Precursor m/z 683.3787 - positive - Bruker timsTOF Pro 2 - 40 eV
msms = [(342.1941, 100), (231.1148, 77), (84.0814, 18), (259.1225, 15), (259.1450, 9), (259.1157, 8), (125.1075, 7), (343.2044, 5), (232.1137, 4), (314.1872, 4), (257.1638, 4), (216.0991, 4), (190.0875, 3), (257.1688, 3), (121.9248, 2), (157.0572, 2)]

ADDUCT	[2M+H]+
FORMULA	C18H23N5O2
DIAGNOSTIC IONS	84.0814 = tetrahydropyridinium (piperidine type)
RDBE	10
GROUPS	amide; secondary amine; benzene ring; piperidine
SMILES	Cc1ccc2c(c1)OCCN2C(=O)c1nnn(C2CCNCC2)c1C
